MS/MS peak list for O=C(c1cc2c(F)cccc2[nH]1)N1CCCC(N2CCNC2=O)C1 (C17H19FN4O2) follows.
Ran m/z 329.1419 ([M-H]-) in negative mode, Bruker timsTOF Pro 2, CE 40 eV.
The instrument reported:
peak_list = [(85.041, 19, "C3H5N2O-"), (133.033, 8, "C8H4FN-"), (134.041, 47, "C8H5FN-"), (177.047, 5, "C9H6FN2O-"), (189.048, 4, "C10H6FN2O-"), (243.094, 100, "C14H12FN2O-"), (286.136, 45, "C16H17FN3O-"), (329.141, 15, "C17H18FN4O2-")]
